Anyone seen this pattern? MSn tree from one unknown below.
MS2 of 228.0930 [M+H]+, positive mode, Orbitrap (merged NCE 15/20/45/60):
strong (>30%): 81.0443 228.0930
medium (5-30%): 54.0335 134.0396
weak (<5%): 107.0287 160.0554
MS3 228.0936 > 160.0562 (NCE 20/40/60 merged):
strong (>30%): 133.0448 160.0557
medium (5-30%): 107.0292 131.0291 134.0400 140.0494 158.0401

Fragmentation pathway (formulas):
C13H11FN3+ -(C3H4N2)-> C10H7FN+
Neutral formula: C13H10FN3
What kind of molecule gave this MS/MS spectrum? Benzenoids > Benzene and substituted derivatives > Benzonitriles
Resolved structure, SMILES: N#Cc1ccc(C2CCc3cncn32)c(F)c1
So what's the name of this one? osilodrostat
